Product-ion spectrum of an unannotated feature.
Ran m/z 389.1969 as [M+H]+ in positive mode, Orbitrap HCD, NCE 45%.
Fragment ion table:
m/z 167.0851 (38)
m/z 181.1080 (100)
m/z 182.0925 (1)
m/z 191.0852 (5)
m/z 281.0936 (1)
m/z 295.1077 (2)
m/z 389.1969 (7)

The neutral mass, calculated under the [M+H]+ assumption, is 389.1969 - 1.0073 = 388.1896 Da.
Accurate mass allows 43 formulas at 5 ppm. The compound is C23H24N4O2 (-0.8 ppm, 14 rings plus double bonds).
Top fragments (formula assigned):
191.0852 C15H11+, loss of C8H14N4O2
181.1080 C8H13N4O+, loss of C15H12O
167.0851 C13H11+, loss of C10H14N4O2
Candidate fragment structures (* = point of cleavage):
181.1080 *Nc1cc(N2CCOCC2)ncn1
167.0851 *C(c1ccccc1)c1ccccc1
ID: O=C(CC(c1ccccc1)c1ccccc1)Nc1cc(N2CCOCC2)ncn1  FORMULA: C23H24N4O2
